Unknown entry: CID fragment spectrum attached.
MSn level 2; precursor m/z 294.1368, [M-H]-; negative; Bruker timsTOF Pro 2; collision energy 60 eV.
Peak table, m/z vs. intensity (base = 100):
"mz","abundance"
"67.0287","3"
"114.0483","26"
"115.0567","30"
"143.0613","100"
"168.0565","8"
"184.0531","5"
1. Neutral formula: C16H17N5O
2. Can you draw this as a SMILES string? O=C(NCCCn1cccn1)c1c[nH]nc1-c1ccccc1
